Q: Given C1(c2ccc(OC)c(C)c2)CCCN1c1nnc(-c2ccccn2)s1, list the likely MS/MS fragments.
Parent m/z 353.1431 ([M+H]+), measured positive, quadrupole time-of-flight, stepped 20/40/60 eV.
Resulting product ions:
**abundant, above 30% of base peak** 175.1125 [C12H15O+]; 231.0707 [C11H11N4S+]; 353.1450 [C19H21N4OS+]
**less abundant, 5-30%** 105.0709 [C8H9+]; 117.0708 [C9H9+]; 121.0660 [C8H9O+]; 128.0630 [C10H8+]; 129.0705 [C10H9+]; 135.0814 [C9H11O+]; 145.0656 [C10H9O+]; 160.0893
**low abundance, below 5%** 91.0553 [C7H7+]; 133.0654 [C9H9O+]; 143.0865 [C11H11+]; 159.0813 [C11H11O+]; 162.0131 [C7H4N3S+]; 191.0396 [C8H7N4S+]
CCS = 185.0
